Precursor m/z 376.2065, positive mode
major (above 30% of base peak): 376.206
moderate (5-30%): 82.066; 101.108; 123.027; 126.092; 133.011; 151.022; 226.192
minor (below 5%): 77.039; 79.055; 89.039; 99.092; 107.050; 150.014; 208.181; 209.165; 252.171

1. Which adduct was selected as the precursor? [M+H]+
2. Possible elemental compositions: C10H30FN9OS2 (-1.7 ppm), C14H28F3N3O5 (+3.0 ppm), C20H29N3O2S (+3.1 ppm), C21H30NO3P (+7.7 ppm); 57 CHNOPSFCl formulas within 10 ppm
3. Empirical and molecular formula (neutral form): C20H29N3O2S
4. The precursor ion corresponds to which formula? C20H30N3O2S+
5. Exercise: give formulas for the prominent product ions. 226.192 C12H24N3O+; 151.022 C8H7OS+; 133.011 C8H5S+; 126.092 C7H12NO+; 123.027 C7H7S+; 107.050 C7H7O+; 101.108 C5H13N2+; 82.066 C5H8N+
6. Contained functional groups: amide; tertiary amine; piperidine; piperazine; thiophene
7. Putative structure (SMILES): CN1CCN(C(=O)CC2CCN(C(=O)C3CC3c3ccsc3)CC2)CC1
8. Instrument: Bruker timsTOF Pro 2
9. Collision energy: stepped 20/40/60 eV
10. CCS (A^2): 184.8
